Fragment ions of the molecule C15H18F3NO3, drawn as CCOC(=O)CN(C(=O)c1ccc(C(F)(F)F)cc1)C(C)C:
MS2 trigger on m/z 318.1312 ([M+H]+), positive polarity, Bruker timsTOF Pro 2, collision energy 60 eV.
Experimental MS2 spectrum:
Tall (> 30 %): 145.0264 [C7H4F3+]
Medium (5–30 %): 95.0294; 173.0229
Short (≤ 5 %): 125.0200 [C7H3F2+]
CCS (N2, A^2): 170.0
